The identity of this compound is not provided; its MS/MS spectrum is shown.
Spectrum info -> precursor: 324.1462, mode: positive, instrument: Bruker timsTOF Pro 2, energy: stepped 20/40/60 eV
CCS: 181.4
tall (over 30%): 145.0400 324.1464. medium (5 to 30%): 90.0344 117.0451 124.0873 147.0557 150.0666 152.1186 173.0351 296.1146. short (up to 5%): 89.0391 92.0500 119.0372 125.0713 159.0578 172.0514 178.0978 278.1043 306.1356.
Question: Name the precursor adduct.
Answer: [M+H]+
Question: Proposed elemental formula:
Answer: C17H17N5O2
Question: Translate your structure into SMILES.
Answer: Cn1nc(C2CCC2)cc1NC(=O)c1n[nH]c2ccccc2c1=O
